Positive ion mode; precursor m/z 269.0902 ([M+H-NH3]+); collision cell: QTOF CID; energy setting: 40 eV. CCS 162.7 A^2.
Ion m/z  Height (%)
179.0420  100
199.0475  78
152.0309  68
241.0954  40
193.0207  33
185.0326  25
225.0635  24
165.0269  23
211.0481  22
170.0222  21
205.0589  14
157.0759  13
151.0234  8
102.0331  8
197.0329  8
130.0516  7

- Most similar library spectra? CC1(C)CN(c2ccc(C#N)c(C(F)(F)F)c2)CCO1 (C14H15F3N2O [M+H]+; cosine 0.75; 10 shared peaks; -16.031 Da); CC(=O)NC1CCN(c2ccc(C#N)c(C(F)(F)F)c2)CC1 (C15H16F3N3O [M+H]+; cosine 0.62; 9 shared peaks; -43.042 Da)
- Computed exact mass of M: 285.1089
- Possible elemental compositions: C13H14F3N3O (+2.0 ppm), C11H19N5S2 (+4.5 ppm), C13H17F2N3S (-5.8 ppm), C7H17ClFN7O2 (-7.6 ppm), C10H18F3N3OS (-9.8 ppm); 30 CHNOPSFCl formulas within 10 ppm
- Give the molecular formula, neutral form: C13H14F3N3O
- Precursor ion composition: C13H12F3N2O+
- Fragmentation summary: 241.0954 C12H12F3N2+; 199.0475 C9H6F3N2+; 185.0326 C8H4F3N2+; 179.0420 C9H5F2N2+; 152.0309 C8H4F2N+
- Proper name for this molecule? 3-{[4-cyano-3-(trifluoromethyl)phenyl]amino}-2,2-dimethylpropanamide
- Please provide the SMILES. CC(C)(CNc1ccc(C#N)c(C(F)(F)F)c1)C(N)=O
